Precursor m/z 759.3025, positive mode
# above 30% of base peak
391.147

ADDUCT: [2M+Na]+
FORMULA: C18H25FN2O3S
INSTRUMENT: Bruker timsTOF Pro 2
COLLISION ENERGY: stepped 20/40/60 eV
CCS: 271.1
